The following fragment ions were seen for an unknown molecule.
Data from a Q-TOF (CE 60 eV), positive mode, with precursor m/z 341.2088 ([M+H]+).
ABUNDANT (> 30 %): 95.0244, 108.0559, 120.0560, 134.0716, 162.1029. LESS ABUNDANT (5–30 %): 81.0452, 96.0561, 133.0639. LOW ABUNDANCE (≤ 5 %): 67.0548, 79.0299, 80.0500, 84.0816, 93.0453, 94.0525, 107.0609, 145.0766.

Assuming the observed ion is [M+H]+, M is 341.2088 - 1.0073 = 340.2015 Da.
34 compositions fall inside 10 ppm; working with C18H24N6O (+1.1 ppm; RDBE 10).
Candidate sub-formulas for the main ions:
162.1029 C9H12N3+, loss of C9H13N3O
134.0716 C7H8N3+, loss of C11H17N3O
120.0560 C6H6N3+, loss of C12H19N3O
108.0559 C5H6N3+, loss of C13H19N3O
107.0609 C6H7N2+, loss of C12H18N4O
96.0561 C4H6N3+, loss of C14H19N3O
95.0244 C4H3N2O+, loss of C14H22N4
81.0452 C4H5N2+, loss of C14H20N4O
Here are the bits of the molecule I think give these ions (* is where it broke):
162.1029 *CC1CCCN1c1cccnn1
134.0716 *CCCN(*)c1cccnn1
120.0560 *CCN(*)c1cccnn1
108.0559 *CN(*)c1cccnn1
The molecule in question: 1-cyclopentyl-N-{[1-(pyridazin-3-yl)pyrrolidin-2-yl]methyl}-1H-pyrazole-5-carboxamide (C18H24N6O), SMILES O=C(NCC1CCCN1c1cccnn1)c1ccnn1C1CCCC1.
